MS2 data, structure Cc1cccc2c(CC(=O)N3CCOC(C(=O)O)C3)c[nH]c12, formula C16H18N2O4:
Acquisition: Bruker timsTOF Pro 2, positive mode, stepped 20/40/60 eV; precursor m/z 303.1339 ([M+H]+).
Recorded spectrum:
m/e	Rel. Int.
144.082	999
303.134	147
132.067	111
143.073	65
115.055	46
86.061	37
142.066	37
Collision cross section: 170.1
